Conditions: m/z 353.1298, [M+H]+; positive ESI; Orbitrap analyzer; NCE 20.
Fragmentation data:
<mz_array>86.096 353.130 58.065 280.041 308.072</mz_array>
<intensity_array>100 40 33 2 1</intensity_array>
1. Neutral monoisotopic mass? 352.1221
2. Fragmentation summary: 86.096 C5H12N+, 58.065 C3H8N+
3. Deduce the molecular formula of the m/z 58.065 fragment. C3H8N+
4. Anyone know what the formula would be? C18H19F3N2S
5. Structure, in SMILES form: CN(C)CCCN1c2ccccc2Sc2ccc(C(F)(F)F)cc21
6. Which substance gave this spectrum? triflupromazine
